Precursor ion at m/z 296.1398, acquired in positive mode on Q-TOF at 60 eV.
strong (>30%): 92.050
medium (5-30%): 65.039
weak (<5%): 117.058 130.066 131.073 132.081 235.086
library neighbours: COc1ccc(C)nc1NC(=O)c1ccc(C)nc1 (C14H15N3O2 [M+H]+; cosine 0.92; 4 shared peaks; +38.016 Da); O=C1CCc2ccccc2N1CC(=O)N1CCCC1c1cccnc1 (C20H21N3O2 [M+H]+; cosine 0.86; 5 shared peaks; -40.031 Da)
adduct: [M+H]+
formula: C17H17N3O2
groups: amide, benzene ring, pyridine
smiles: Cc1cccc(C(=O)N2CCCc3c(C(N)=O)cccc32)n1
name: 1-(6-methylpyridine-2-carbonyl)-1,2,3,4-tetrahydroquinoline-5-carboxamide
